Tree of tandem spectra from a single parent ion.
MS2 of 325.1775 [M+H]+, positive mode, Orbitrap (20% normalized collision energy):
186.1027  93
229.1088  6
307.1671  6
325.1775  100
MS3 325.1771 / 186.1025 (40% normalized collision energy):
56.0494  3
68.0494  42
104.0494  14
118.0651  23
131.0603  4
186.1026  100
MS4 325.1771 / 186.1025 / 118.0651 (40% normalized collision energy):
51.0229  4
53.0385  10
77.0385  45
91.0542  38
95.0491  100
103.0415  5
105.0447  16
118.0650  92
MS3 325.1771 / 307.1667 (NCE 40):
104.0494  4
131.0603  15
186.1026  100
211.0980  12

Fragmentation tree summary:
C17H21N6O+, minus C6H9N3O gives C11H12N3+
C17H21N6O+, minus H2O gives C17H19N6+
Formula	C17H20N6O
Smiles	Cc1cc(C(=O)NCCc2nnc(-c3ccccc3)n2C)n(C)n1
